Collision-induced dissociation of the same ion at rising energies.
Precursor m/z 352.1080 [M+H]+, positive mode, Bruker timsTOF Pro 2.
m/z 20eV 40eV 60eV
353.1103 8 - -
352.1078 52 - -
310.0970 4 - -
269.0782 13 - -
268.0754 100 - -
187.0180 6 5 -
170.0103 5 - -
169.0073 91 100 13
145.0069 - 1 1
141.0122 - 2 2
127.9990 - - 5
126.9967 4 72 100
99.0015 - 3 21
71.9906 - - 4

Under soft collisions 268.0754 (C11H14N3O3S+) leads; under hard collisions 126.9967 (C4H3N2OS+) leads.
Q: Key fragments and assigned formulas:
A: 268.0754 C11H14N3O3S+; 169.0073 C6H5N2O2S+; 126.9967 C4H3N2OS+; 99.0015 C3H3N2S+
Q: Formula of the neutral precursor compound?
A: C14H17N5O4S
Q: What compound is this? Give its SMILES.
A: COC1CC(c2nc(C)no2)N(C(=O)c2csc(NC(C)=O)n2)C1
